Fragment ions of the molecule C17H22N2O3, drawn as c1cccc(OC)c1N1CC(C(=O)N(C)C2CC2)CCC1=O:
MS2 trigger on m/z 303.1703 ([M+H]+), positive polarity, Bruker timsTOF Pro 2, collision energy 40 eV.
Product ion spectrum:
72.081 3 C4H10N+
93.058 4 C6H7N+
108.081 4 C7H10N+
118.066 3 C8H8N+
120.045 24 C7H6NO+
121.053 64 C7H7NO+
136.076 100 C8H10NO+
140.108 4 C8H14NO+
Ion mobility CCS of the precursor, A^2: 170.3
